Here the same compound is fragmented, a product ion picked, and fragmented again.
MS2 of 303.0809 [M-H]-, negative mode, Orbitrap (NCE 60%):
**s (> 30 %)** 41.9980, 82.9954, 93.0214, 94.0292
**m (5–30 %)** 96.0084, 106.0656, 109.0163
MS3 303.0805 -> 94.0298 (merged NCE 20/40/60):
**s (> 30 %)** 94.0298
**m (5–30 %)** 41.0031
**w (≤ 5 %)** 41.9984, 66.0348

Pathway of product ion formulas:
C15H15N2O3S- -(C10H11NO2S)-> C5H4NO-
Neutral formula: C15H16N2O3S. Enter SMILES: O=C(NCc1cccs1)c1ccnc(OC2CCOC2)c1.
